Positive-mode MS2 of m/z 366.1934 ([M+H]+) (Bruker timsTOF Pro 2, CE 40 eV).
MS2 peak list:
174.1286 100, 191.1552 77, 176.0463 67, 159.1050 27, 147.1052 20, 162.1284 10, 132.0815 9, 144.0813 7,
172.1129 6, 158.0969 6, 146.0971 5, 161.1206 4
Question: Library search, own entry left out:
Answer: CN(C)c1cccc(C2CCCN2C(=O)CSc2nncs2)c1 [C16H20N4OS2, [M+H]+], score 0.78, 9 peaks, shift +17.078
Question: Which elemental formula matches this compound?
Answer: C20H23N5O2
Question: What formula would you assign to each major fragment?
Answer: 191.1552 C12H19N2+; 176.0463 C8H6N3O2+; 174.1286 C12H16N+; 159.1050 C11H13N+; 147.1052 C10H13N+
Question: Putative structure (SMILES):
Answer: c1c(C2CCCN2C(=O)c2cnc3c(cnn3C)c2O)cccc1N(C)C
Question: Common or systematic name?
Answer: 5-{2-[3-(dimethylamino)phenyl]pyrrolidine-1-carbonyl}-1-methyl-1H-pyrazolo[3,4-b]pyridin-4-ol
